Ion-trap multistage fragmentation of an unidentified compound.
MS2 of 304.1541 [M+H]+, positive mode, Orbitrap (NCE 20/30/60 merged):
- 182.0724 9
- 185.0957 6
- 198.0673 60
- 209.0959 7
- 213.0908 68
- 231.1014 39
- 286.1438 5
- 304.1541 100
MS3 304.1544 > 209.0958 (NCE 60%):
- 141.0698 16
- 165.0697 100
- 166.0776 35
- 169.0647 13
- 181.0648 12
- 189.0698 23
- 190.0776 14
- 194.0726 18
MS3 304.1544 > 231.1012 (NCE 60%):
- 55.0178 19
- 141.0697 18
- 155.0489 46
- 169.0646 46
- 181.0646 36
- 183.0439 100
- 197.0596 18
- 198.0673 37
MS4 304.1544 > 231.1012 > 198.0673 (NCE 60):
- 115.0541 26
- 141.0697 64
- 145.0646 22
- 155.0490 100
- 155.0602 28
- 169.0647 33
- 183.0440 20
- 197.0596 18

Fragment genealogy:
C17H22NO4+ -(C2H9NO3)-> C15H13O+
C17H22NO4+ -(C3H7NO)-> C14H15O3+ -(CH5O)-> C13H10O2+
- Proposed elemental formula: C17H21NO4
- Pathway, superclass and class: Alkaloids; Tyrosine alkaloids
- Known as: Galanthamine N-Oxide
- In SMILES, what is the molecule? COc1ccc2c3c1OC1CC(O)C=CC31CC[N+](C)([O-])C2
- Which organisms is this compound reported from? Lycoris sanguinea, Lycoris radiata, Lycoris incarnata
